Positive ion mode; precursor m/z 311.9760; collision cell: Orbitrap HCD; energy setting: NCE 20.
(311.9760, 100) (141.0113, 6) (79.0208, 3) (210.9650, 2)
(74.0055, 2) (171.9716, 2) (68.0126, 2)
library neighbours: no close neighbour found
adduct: [M+H]+
candidate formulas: C12H7Cl2N3OS (+0.1 ppm), C11H7ClN3O2PS (+0.7 ppm), C10ClF6N3 (+0.7 ppm), C10H9Cl2FNO3P (+2.0 ppm); 28 CHNOPSFCl formulas within 5 ppm
formula: C12H7Cl2N3OS
fragments: 141.0113 C5H5N2OS+
groups: nitrile; thioether; benzene ring; pyrimidine; aryl chloride
smiles: CSc1nc(-c2ccc(Cl)cc2Cl)[nH]c(=O)c1C#N
